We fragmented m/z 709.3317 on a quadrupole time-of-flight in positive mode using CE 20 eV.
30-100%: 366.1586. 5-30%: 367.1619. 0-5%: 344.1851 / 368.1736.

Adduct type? [2M+Na]+. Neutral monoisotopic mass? 343.1707. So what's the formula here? C16H23F2N3O3.
